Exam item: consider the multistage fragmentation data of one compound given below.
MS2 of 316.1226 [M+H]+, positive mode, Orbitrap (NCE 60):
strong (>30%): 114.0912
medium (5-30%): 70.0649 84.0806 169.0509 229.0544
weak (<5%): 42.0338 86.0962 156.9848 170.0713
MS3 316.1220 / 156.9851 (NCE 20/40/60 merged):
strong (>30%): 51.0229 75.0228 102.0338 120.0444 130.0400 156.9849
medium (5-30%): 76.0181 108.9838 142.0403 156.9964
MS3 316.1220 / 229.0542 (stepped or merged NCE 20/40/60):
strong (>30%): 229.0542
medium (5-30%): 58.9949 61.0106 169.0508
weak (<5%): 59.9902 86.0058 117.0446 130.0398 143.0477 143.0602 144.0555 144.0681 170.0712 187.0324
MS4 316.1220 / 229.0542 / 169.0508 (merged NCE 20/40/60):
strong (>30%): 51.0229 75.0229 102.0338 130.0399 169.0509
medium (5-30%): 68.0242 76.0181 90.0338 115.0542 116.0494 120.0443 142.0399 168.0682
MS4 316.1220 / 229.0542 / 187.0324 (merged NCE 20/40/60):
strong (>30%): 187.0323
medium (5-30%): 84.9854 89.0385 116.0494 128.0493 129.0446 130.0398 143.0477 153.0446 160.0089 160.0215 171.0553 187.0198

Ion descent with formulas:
C15H18N5OS+, minus C4H9NO gives C11H9N4S+, minus C2H4S gives C9H5N4+
C15H18N5OS+, minus C4H9NO gives C11H9N4S+, minus CH2N2 gives C10H7N2S+
{"formula": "C15H17N5OS", "smiles": "c1ccc2c(c1)[nH]c1nc(SCCN3CCOCC3)nnc12"}
